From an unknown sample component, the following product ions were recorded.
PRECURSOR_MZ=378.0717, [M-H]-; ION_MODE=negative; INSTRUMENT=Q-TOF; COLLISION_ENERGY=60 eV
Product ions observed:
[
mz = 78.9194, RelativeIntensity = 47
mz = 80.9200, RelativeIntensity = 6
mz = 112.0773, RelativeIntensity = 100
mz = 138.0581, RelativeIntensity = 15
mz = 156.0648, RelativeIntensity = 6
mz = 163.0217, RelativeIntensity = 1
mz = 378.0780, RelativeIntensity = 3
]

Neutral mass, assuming [M-H]-: 378.0717 + 1.0073 = 379.0790 Da.
Allowing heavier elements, C18H22BrNO3 fits at +1.8 ppm (RDBE 8).
Fragment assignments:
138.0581 C7H8NO2-, loss of C11H13BrO
112.0773 C6H10NO-, loss of C12H11BrO2
78.9194 Br-, loss of C18H21NO3; bromide
Each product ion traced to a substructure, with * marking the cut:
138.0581 *NC(=O)C1CCC(C(*)=O)C1
112.0773 *NC(=O)C1CCC(*)C1
The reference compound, O=C(O)C1CCC(C(=O)NC2CCCCc3cc(Br)ccc32)C1, has the formula C18H22BrNO3.
